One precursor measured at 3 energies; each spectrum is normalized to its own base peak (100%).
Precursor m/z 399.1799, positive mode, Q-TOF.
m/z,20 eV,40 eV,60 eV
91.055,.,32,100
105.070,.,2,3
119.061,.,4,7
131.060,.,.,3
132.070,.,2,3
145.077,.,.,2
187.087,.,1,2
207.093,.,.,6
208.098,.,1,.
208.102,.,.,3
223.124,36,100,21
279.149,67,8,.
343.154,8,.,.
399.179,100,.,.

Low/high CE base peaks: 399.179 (C22H24N4NaO2+) / 91.055 (C7H7+).
Adduct: [M+Na]+
Fragments: 279.149 C18H19N2O+, 223.124 C15H15N2+, 91.055 C7H7+
Formula: C22H24N4O2
Name: 1-benzyl-5-[(5-ethyl-1,2,4-oxadiazol-3-yl)methyl]-3-methyl-2,3,4,5-tetrahydro-1H-1,5-benzodiazepin-2-one
Smiles: CCc1nc(CN2CC(C)C(=O)N(Cc3ccccc3)c3ccccc32)no1
